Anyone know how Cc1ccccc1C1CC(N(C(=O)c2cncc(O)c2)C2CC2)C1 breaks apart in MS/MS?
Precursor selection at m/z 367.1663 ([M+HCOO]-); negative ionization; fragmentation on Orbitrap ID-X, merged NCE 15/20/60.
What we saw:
strong: 321.161 [C20H21N2O2-]
medium: 93.022 [C5H3NO-], 134.061 [C8H8NO-], 174.043 [C9H6N2O2-], 175.051 [C9H7N2O2-], 203.082 [C11H11N2O2-]
weak: 94.029 [C5H4NO-], 161.035 [C8H5N2O2-]
